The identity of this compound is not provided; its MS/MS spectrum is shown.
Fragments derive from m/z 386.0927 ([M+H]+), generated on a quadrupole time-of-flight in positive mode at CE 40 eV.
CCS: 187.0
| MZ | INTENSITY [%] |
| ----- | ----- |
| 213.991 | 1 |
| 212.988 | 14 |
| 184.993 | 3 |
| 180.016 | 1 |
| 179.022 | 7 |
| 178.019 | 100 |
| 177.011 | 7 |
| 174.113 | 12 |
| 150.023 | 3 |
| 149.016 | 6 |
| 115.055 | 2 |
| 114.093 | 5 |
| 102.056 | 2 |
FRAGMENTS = 212.988 C10H7Cl2O+; 177.011 C10H6ClO+; 174.113 C8H16NO3+; 150.023 C9H7Cl+; 149.016 C9H6Cl+; 114.093 C6H12NO+
FORMULA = C18H21Cl2NO4
SMILES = O=C(O)CCN(C(=O)C1CC1c1ccc(Cl)cc1Cl)C1CCOCC1
